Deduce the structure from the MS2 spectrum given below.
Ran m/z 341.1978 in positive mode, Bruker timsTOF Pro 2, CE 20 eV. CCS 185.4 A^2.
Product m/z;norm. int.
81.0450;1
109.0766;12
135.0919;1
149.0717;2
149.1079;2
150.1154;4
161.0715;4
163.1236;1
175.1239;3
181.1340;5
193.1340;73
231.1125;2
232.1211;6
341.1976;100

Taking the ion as [M+H]+, the neutral mass is 341.1978 - 1.0073 = 340.1905 Da.
Mass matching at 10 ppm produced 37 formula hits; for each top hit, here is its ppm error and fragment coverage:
C16H25FN4O3 -1.6 ppm, 98%
C19H24N4O2 +1.8 ppm, 100%
C17H29N2O3P -3.1 ppm, 98%
C12H21FN10O +6.3 ppm, 100%
C16H28N4O2S -8.2 ppm, 98%
Tied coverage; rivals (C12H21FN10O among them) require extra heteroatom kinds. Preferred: C19H24N4O2, +1.8 ppm, RDBE 10.
Identify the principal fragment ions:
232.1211 C13H16N2O2+, loss of C6H9N2
193.1340 C11H17N2O+, loss of C8H8N2O
181.1340 C10H17N2O+, loss of C9H8N2O
150.1154 C9H14N2+, loss of C10H11N2O2
109.0766 C6H9N2+, loss of C13H16N2O2
Structural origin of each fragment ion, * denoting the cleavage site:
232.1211 *OCCCC(*)CNc1ccc2nc(C)oc2c1
193.1340 *CC1CCCOC1c1ccnn1CC
181.1340 *C1CCCOC1c1ccnn1CC
109.0766 *C(*)c1ccnn1CC
Compound: CCn1nccc1C1OCCCC1CNc1ccc2nc(C)oc2c1; Formula: C19H24N4O2
